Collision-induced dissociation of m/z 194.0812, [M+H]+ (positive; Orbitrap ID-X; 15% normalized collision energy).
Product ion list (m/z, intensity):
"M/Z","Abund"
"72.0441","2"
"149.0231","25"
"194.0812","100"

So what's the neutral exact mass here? 193.0739. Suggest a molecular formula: C10H11NO3. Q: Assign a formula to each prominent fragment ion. 149.0231 C8H5O3+. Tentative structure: CN(C)C(=O)c1cccc(C(=O)O)c1.
